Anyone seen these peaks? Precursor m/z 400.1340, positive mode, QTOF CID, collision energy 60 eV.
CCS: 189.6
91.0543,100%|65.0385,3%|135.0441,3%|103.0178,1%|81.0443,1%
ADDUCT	[M+H]+
NEUTRAL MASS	399.1253
CANDIDATE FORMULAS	C20H21N3O4S (+3.6 ppm), C12H20F3N7O3S (-8.3 ppm), C12H26ClF3N3O4P (-8.6 ppm); 149 CHNOPSFCl formulas within 10 ppm
FORMULA	C20H21N3O4S
FRAGMENTS	91.0543 C7H7+
GROUPS	ester; methoxy; sulfonamide; benzene ring; pyrazole
SMILES	COC(=O)c1cccc(S(=O)(=O)N(C)Cc2cnn(Cc3ccccc3)c2)c1
